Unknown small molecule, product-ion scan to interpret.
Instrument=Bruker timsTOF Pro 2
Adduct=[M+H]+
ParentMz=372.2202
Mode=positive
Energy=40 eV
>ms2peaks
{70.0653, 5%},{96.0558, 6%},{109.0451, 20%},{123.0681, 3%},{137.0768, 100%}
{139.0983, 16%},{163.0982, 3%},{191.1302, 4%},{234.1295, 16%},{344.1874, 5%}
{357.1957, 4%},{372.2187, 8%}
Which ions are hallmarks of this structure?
109.0451 = fluorobenzyl; 70.0653 = pyrrolinium (proline/pyrrolidine immonium)
Determine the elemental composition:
C20H26FN5O
IHD?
10
Best-matching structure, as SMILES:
CN(Cc1nccc(N)n1)C1CCN(C(=O)C(C)(C)c2cccc(F)c2)C1
